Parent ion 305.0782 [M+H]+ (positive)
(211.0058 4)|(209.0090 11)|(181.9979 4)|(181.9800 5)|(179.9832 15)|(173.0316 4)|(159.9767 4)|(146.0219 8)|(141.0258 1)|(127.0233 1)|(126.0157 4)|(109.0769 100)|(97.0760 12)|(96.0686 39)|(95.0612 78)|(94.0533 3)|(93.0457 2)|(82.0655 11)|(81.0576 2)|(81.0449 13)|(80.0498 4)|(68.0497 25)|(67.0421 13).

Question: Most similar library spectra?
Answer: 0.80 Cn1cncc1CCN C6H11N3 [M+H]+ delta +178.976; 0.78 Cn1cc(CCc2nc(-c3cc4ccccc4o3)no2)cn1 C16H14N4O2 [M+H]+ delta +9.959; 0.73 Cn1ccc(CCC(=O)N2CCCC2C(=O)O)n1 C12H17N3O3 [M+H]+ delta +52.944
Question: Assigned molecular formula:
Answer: C12H12ClF3N4
Question: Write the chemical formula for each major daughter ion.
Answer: 209.0090 C7H5ClF3N2+; 179.9832 C6H2ClF3N+; 146.0219 C6H3F3N+; 109.0769 C6H9N2+; 97.0760 C5H9N2+; 96.0686 C5H8N2+; 95.0612 C5H7N2+; 81.0449 C4H5N2+
Question: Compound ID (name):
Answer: 3-chloro-N-[2-(1-methyl-1H-imidazol-5-yl)ethyl]-5-(trifluoromethyl)pyridin-2-amine
Question: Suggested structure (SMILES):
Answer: Cn1cncc1CCNc1ncc(C(F)(F)F)cc1Cl
Question: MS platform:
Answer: Bruker timsTOF Pro 2
Question: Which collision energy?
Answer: 60 eV
Question: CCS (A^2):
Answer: 163.9
